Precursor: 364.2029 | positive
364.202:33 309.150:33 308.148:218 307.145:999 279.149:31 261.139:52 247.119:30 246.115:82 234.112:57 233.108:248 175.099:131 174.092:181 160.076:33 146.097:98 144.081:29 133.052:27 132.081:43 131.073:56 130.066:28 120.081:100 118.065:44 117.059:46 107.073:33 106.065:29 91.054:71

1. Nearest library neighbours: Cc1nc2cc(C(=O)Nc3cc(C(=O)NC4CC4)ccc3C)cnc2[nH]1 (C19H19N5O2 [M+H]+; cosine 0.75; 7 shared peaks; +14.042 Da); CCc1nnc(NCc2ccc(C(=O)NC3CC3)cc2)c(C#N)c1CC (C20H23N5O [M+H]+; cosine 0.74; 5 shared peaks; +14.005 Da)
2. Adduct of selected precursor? [M+H]+
3. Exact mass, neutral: 363.1947
4. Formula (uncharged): C22H25N3O2
5. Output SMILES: Cc1ccc(N2CCC(Nc3cc(C(=O)NC4CC4)ccc3C)C2=O)cc1
6. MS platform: Bruker timsTOF Pro 2
7. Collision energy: 20/40/60 eV combined
8. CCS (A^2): 192.7
